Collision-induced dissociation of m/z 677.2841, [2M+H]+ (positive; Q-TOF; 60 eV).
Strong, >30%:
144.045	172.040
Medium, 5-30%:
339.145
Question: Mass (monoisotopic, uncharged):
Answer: 338.1379
Question: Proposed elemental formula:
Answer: C18H18N4O3
Question: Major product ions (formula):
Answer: 339.145 C18H19N4O3+, 172.040 C10H6NO2+, 144.045 C9H6NO+
Question: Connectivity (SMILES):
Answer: Cc1noc(C2CCN(C(=O)c3cc4ccccc4c(=O)[nH]3)CC2)n1
